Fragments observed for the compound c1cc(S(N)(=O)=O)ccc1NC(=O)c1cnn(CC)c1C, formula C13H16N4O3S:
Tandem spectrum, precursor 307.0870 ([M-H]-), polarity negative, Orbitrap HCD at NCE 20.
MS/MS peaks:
strong (>30%): 307.0873
medium (5-30%): 171.0237 197.0029
weak (<5%): 109.0774
